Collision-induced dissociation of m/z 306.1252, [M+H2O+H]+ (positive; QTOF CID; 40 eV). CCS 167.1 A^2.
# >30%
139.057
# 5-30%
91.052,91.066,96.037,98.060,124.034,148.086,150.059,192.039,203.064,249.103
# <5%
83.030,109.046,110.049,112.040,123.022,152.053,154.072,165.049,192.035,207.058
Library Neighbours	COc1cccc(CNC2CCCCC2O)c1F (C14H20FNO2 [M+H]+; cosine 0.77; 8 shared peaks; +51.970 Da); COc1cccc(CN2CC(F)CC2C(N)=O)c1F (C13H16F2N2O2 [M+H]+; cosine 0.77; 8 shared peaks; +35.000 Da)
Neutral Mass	287.1070
Formula	C15H14FN3O2
Fragments	139.057 C8H8FO+, 124.034 C7H5FO+, 96.037 C6H5F+
Diagnostic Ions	109.046 = fluorobenzyl
Smiles	Cc1ccc(C(=O)NC2COc3ccc(F)cc3C2)nn1
